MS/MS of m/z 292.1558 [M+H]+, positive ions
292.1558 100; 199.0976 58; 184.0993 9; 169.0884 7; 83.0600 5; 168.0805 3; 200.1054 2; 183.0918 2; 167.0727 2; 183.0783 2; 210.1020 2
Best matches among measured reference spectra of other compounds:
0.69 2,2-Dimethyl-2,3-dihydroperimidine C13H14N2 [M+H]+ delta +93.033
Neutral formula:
C17H17N5
Assign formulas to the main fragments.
199.0976 C11H11N4+; 184.0993 C12H12N2+; 169.0884 C12H11N+; 168.0805 C12H10N+
Loss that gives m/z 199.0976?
C6H7N
Identify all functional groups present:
aniline nitrogen; benzene ring; pyrimidine
Which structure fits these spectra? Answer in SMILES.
c1c(C)nc(Nc2ccc(Nc3ccccc3)cc2)nc1N
Instrument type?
Orbitrap ID-X
Which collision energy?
NCE 20/60 merged
